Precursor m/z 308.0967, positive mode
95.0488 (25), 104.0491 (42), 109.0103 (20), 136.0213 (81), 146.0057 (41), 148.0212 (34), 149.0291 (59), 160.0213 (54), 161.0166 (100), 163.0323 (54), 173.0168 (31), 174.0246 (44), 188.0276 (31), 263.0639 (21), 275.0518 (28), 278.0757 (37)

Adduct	[M+H]+
Formula	C16H13N5S
Precursor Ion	C16H14N5S+
Fragments	275.0518 C16H9N3S+; 136.0213 C7H6NS+
Smiles	Nc1[nH]nc(Nc2ccccc2)c1-c1nc2ccccc2s1
Instrument	Orbitrap ID-X
Collision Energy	NCE 60%
